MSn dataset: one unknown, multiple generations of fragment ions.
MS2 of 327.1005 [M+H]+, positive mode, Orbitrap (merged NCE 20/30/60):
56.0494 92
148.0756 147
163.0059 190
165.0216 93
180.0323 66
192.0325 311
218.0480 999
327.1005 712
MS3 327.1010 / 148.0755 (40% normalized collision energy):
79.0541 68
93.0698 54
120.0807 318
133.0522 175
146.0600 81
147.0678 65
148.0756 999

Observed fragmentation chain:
C17H16ClN4O+, minus C8H6ClN3 gives C9H10NO+
Formula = C17H15ClN4O
Smiles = Cc1cc(OC2CN(c3ncnc4ccc(Cl)cc34)C2)ccn1
